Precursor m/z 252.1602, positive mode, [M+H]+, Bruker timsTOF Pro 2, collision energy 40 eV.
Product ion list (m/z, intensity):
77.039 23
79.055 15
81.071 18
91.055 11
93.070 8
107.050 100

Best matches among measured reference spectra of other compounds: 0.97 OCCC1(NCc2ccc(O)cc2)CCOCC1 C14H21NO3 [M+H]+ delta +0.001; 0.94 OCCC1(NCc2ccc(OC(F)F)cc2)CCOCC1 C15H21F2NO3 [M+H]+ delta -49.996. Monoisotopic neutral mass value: 251.1521. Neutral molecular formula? C14H21NO3. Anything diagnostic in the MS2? 91.055 = benzyl/tropylium; 77.039 = phenyl. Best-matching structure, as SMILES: OCCC1(NCc2cccc(O)c2)CCOCC1.
